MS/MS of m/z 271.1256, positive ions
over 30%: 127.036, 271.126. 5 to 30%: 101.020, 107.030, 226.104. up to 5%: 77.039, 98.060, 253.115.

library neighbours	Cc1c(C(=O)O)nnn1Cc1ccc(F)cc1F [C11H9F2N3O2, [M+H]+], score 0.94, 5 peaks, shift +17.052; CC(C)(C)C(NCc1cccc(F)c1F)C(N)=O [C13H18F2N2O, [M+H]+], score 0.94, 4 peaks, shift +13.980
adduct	[M+H]+
formula	C13H16F2N2O2
smiles	NC(=O)C1(O)CCCN(Cc2ccc(F)cc2F)C1
name	1-[(2,4-difluorophenyl)methyl]-3-hydroxypiperidine-3-carboxamide
instrument	Bruker timsTOF Pro 2
collision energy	stepped 20/40/60 eV
ccs	155.7
